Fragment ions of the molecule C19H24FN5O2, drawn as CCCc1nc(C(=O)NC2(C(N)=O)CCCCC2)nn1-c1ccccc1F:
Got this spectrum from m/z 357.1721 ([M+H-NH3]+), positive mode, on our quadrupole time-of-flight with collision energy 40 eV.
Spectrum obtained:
329.176 6 C18H22FN4O+
250.101 4
249.115 3 C12H14FN4O+
232.089 100 C12H11FN3O+
206.110 5 C11H13FN3+
163.031 5
151.077 3
135.036 10
124.076 11 C7H10NO+
81.071 3 C6H9+
CCS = 193.0
